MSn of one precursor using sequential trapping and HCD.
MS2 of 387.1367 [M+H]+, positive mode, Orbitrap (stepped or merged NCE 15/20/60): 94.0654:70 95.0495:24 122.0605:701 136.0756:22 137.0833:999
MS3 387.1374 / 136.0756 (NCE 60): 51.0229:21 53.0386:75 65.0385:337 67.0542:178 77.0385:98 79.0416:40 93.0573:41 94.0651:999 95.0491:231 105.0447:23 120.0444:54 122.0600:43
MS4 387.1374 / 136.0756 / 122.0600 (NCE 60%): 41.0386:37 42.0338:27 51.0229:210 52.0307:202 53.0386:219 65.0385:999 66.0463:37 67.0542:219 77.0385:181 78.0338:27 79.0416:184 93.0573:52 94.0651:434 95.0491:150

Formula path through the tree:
C20H23N2O4S+, minus C12H13NO3S gives C8H10NO+, minus CH2 gives C7H8NO+
{"formula": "C20H22N2O4S", "smiles": "COc1ccccc1N(C)S(=O)(=O)c1ccc2c(c1)N(C(=O)C1CC1)CC2"}
